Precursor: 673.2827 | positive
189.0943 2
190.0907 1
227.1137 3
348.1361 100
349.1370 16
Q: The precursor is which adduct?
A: [2M+Na]+
Q: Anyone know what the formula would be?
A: C15H23N3O3S
Q: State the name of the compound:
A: 2-benzyl-3-oxo-N-(propan-2-yl)-1,4-diazepane-1-sulfonamide
Q: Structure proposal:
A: CC(C)NS(=O)(=O)N1CCCNC(=O)C1Cc1ccccc1
Q: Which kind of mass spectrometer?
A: Bruker timsTOF Pro 2
Q: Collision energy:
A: stepped 20/40/60 eV
Q: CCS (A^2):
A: 292.5
